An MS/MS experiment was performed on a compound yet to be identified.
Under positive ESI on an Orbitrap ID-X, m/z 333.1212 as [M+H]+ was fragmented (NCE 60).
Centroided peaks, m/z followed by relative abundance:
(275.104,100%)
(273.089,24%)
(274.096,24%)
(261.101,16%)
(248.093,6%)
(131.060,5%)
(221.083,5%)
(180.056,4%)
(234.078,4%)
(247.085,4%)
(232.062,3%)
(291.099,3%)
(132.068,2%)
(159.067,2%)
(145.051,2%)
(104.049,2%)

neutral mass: 332.1134
precursor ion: C16H13N8O+
fragments: 248.093 C14H10N5+; 234.078 C13H8N5+; 131.060 C8H7N2+
formula: C16H12N8O
rdbe: 15
groups: aniline nitrogen, benzene ring, pyridine, imidazole
smiles: Cc1nc2ccc(-n3c(-c4nonc4N)nc4cnccc43)cc2[nH]1
